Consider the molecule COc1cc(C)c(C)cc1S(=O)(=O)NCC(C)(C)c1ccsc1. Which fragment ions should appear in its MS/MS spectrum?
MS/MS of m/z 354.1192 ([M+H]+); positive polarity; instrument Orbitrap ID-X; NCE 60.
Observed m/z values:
m/z 55.054 I 169, m/z 79.054 I 154, m/z 91.054 I 88, m/z 97.010 I 1000, m/z 103.054 I 46, m/z 105.069 I 397, m/z 107.085 I 83, m/z 111.026 I 86, m/z 123.080 I 137, m/z 139.057 I 87, m/z 151.075 I 40
